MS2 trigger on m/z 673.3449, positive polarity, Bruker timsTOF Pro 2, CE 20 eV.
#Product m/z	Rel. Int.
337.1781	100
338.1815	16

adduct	[2M+H]+
neutral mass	336.1699
formula	C18H20N6O
precursor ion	C36H41N12O2+
